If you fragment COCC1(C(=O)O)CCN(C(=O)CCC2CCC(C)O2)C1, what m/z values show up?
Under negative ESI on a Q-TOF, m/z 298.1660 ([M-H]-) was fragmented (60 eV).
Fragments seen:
80.0496:32 81.0350:38 82.0650:100 95.0500:34
Collision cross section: 186.9
